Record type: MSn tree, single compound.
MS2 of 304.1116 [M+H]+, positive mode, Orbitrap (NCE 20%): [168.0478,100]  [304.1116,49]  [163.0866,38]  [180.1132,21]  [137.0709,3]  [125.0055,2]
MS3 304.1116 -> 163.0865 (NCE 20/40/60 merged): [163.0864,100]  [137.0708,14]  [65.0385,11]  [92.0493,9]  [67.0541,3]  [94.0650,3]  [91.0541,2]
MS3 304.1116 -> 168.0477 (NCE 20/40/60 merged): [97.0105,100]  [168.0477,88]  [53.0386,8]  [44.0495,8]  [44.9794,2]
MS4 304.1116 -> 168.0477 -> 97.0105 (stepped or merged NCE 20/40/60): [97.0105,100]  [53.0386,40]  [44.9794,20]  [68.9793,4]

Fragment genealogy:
C15H18N3O2S+ -(C6H7NOS)-> C9H11N2O+
C15H18N3O2S+ -(C7H8N2O)-> C8H10NOS+ -(C3H5NO)-> C5H5S+
Formula: C15H17N3O2S
Smiles: O=C(Cc1cccs1)NCCn1nc2c(cc1=O)CCC2
